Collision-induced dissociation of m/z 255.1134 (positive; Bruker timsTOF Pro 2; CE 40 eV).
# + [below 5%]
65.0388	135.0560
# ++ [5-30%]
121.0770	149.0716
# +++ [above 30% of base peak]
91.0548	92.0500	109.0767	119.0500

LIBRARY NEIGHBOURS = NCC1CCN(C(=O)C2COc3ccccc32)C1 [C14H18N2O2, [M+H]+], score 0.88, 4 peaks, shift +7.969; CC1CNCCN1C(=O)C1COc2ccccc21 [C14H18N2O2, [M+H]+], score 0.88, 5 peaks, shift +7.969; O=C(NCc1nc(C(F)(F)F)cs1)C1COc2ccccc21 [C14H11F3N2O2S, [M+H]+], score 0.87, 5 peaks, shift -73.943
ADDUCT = [M+H]+
CANDIDATE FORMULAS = C15H14N2O2 (+2.3 ppm), C10H14F4N2O (+7.5 ppm), C10H20FO4P (-8.7 ppm); 18 CHNOPSFCl formulas within 10 ppm
FORMULA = C15H14N2O2
FRAGMENTS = 119.0500 C8H7O+, 109.0767 C6H9N2+, 91.0548 C7H7+
GROUPS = amide; benzene ring; pyridine
NAME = N-(6-methylpyridin-2-yl)-2,3-dihydro-1-benzofuran-3-carboxamide
SMILES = Cc1cccc(NC(=O)C2COc3ccccc32)n1
